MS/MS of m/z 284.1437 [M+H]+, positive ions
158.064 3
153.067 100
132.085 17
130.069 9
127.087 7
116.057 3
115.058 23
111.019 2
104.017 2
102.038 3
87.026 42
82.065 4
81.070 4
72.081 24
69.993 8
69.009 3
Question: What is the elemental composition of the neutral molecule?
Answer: C13H21N3O2S
Question: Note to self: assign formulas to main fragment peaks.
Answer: 153.067 C7H9N2O2+, 132.085 C6H14NS+, 115.058 C6H11S+, 87.026 C4H7S+, 72.081 C4H10N+
Question: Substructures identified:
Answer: urea; thioether
Question: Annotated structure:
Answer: C1(C)(C)CN(C(=O)Nc2cc(C(C)C)on2)CCS1
Question: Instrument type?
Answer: Bruker timsTOF Pro 2
Question: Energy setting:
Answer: 40 eV
Question: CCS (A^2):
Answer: 169.7
